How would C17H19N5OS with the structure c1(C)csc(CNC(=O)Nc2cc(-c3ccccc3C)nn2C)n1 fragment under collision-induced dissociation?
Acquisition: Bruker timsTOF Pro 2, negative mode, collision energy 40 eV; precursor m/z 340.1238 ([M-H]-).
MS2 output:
[171.080, 0.92]; [184.088, 0.19] <C11H10N3->
[186.104, 1.00] <C11H12N3->
Collision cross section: 203.4
